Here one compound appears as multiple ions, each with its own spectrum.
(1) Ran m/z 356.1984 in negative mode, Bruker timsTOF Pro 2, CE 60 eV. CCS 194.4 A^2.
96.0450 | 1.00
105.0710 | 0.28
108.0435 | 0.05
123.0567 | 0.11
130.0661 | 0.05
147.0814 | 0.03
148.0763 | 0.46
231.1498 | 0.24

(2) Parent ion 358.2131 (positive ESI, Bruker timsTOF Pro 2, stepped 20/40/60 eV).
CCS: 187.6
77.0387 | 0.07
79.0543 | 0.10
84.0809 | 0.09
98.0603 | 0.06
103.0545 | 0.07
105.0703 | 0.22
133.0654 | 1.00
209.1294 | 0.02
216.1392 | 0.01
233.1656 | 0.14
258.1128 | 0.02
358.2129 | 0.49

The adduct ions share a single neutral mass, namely 357.2057 from 356.1984 as [M-H]-, 357.2058 from 358.2131 as [M+H]+.
Q: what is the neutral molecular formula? C20H27N3O3
What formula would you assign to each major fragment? from the [M-H]- precursor, 231.1498 C14H19N2O-, 148.0763 C9H10NO-, 123.0567 C6H7N2O-, 105.0710 C8H9-, 96.0450 C5H6NO-
Structure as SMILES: CCc1ccc(C(=O)NC2CCCN(C(=O)C3CCCC(=O)N3)C2)cc1
